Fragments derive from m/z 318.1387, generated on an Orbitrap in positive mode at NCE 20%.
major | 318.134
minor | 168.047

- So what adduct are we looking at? [M+H]+
- Formula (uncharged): C15H19N5OS
- Output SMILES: c1nnc(N2CCC(COc3ccc(C4CC4)nn3)CC2)s1
